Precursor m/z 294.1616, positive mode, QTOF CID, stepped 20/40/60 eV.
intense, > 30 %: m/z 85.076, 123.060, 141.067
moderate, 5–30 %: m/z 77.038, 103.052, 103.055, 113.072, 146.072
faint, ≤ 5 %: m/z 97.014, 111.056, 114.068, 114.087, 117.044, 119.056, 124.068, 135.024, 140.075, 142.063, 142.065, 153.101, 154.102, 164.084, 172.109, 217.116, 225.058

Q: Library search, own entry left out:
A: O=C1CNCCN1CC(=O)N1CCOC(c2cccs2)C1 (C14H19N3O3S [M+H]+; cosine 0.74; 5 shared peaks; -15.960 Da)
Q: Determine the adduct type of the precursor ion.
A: [M+H]+
Q: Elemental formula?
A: C15H20FN3O2
Q: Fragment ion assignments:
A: 141.067 C6H9N2O2+, 123.060 C8H8F+, 113.072 C5H9N2O+, 85.076 C4H9N2+, 77.038 C6H5+
Q: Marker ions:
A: 77.038 = phenyl
Q: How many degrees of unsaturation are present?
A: 7
Q: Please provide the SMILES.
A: CC(c1ccccc1F)N(C)C(=O)CN1CCNCC1=O
